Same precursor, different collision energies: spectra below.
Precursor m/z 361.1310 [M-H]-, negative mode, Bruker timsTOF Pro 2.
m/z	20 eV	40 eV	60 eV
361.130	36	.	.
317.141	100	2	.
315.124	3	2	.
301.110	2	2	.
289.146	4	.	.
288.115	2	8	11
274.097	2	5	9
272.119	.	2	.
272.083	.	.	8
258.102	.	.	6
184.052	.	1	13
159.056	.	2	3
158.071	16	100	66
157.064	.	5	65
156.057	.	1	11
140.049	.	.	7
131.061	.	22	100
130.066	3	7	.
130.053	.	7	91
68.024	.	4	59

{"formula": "C20H18N4O3", "smiles": "Cc1cc(-n2cncn2)ccc1C(=O)N1Cc2ccccc2CC1C(=O)O"}
